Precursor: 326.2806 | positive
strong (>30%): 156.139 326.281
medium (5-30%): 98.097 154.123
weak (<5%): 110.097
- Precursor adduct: [M+H]+
- Molecule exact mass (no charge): 325.2729
- Which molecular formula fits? C18H35N3O2
- Give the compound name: 1-(2-ethylpiperidin-1-yl)-2-({[1-(2-hydroxypropyl)piperidin-4-yl]methyl}amino)ethan-1-one
- Output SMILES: C1CN(CC(C)O)CCC1CNCC(=O)N1CCCCC1CC
- Instrument: Bruker timsTOF Pro 2
- Which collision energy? 20/40/60 eV combined
- Collision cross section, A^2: 179.2
